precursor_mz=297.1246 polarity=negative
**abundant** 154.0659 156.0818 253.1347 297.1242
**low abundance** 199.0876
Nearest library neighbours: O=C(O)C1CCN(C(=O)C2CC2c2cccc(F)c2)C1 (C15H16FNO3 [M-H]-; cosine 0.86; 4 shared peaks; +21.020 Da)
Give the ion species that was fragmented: [M-H]-
Monoisotopic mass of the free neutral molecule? 298.1317
Formula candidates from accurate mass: C17H18N2O3 (+0.4 ppm), C11H24Cl2N4O (-2.8 ppm), C15H23O4P (-5.1 ppm), C17H18F4 (-8.7 ppm); 33 CHNOPSFCl formulas within 10 ppm
Identify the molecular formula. C17H18N2O3
For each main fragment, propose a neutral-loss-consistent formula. 253.1347 C16H17N2O-, 156.0818 C11H10N-, 154.0659 C11H8N-
Equivalents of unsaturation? 10
Deduced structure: Cn1c(C(=O)N2CCC(C(=O)O)C2)ccc1-c1ccccc1
Can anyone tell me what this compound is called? 1-(1-methyl-5-phenyl-1H-pyrrole-2-carbonyl)pyrrolidine-3-carboxylic acid
MS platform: Bruker timsTOF Pro 2
Energy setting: stepped 20/40/60 eV
Collision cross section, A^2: 184.9
